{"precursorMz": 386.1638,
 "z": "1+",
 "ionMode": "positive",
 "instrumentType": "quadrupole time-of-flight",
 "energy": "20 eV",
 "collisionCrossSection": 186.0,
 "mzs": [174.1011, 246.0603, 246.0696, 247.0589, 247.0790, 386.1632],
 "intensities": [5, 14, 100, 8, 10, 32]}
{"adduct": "[M+H-NH3]+", "candidate_formulas": "C19H26N6O2S (-1.8 ppm), C11H28ClFN10OS (-2.5 ppm), C17H31N4O3PS (-5.9 ppm), C15H34N2O6S2 (-6.9 ppm), C15H32ClFN4O3S (-9.2 ppm); 113 CHNOPSFCl formulas within 10 ppm", "formula": "C19H26N6O2S", "fragments": "246.0696 C12H12N3OS+; 174.1011 C10H12N3+", "smiles": "CCc1ccccc1-n1cnnc1SCC(=O)N1CCCC(CNC(N)=O)C1", "name": "{[1-(2-{[4-(2-ethylphenyl)-4H-1,2,4-triazol-3-yl]sulfanyl}acetyl)piperidin-3-yl]methyl}urea"}
